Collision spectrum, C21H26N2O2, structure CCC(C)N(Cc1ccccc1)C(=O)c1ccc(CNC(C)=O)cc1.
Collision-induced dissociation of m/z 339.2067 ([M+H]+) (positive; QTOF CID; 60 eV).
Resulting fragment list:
65.039:4 "C5H5+"; 77.039:2 "C6H5+"; 89.039:2 "C7H5+"
91.054:100 "C7H7+"; 106.065:3 "C7H8N+"; 116.050:3 "C8H6N+"
135.045:3; 150.067:11
Collision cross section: 184.9
